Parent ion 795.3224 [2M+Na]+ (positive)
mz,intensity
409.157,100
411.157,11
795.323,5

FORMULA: C21H26N2O3S
INSTRUMENT: Bruker timsTOF Pro 2
COLLISION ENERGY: 20 eV
CCS: 283.9
